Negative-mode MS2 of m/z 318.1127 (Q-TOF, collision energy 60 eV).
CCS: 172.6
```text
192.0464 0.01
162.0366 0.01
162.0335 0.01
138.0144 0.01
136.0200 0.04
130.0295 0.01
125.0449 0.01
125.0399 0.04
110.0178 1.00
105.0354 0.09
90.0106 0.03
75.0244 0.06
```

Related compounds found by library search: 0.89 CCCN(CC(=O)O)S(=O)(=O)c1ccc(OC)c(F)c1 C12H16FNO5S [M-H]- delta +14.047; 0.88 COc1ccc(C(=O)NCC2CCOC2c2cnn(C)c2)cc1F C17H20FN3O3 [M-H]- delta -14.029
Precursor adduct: [M-H]-
Formulas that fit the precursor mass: C15H17F4NO2 (+1.4 ppm), C11H24F2NO3PS (+5.4 ppm), C14H23FNO2PS (+9.0 ppm); 51 CHNOPSFCl formulas within 10 ppm
Determine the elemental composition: C15H17F4NO2
Total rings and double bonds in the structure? 6
Functional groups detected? amide; methoxy; benzene ring; trifluoromethyl; aryl fluoride
Known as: 3-fluoro-4-methoxy-N-[3-(trifluoromethyl)cyclohexyl]benzamide
SMILES: COc1ccc(C(=O)NC2CCCC(C(F)(F)F)C2)cc1F
